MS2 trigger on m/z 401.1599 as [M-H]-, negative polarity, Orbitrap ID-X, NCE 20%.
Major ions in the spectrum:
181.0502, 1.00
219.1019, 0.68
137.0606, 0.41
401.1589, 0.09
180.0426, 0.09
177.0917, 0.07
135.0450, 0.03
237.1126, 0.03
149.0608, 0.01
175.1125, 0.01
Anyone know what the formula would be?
C22H26O7
What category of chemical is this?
Organoheterocyclic compounds / Azaphilones
Q: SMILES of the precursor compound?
CCCC1=CC2=C(CO1)C(=O)C(C)(O)C(OC(=O)c1c(C)cc(OC)cc1O)C2
